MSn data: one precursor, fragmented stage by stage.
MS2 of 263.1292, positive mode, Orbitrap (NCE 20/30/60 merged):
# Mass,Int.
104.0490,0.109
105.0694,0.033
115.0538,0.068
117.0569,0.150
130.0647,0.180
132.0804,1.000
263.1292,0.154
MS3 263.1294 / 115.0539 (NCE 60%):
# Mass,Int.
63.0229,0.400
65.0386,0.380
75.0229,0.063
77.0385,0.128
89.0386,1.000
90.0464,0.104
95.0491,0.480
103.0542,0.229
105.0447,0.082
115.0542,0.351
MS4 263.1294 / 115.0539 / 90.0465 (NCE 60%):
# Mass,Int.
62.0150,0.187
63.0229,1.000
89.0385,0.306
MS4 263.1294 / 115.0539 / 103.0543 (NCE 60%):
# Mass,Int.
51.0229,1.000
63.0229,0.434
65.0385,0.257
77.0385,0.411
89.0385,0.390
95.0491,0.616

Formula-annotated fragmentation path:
C16H15N4+, minus C7H8N4 gives C9H7+, minus C2H gives C7H6+
C16H15N4+, minus C7H8N4 gives C9H7+, minus C gives C8H7+
Question: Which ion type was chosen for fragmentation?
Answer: [M+H]+
Question: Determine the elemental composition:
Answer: C16H14N4
Question: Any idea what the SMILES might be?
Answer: N#Cc1cccc(N2CCC=C(c3ccncc3)C2)n1
